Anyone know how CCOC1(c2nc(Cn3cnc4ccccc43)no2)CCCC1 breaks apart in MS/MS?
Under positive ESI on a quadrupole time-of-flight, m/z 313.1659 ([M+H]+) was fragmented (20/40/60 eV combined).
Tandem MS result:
85.065 9 C5H9O+
118.053 31 C7H6N2+
131.061 23 C8H7N2+
158.072 55
201.077 11 C10H9N4O+
313.168 100 C17H21N4O2+
Ion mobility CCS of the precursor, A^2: 180.1
